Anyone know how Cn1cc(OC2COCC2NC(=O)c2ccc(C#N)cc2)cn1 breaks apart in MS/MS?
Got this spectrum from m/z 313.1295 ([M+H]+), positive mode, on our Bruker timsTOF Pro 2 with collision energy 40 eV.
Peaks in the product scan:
> 30 %	102.0345 [C7H4N+] 130.0297 [C8H4NO+]
5–30 %	99.0557 [C4H7N2O+] 111.0559 [C5H7N2O+] 167.0819 [C8H11N2O2+] 199.0872 [C12H11N2O+]
≤ 5 %	75.0233 [C6H3+] 82.0653 94.0655 [C6H8N+] 112.0769 116.0504 [C8H6N+] 121.0771 [C7H9N2+] 139.0882 [C7H11N2O+] 145.0769 [C9H9N2+] 147.0569 [C8H7N2O+] 149.0718 [C8H9N2O+]
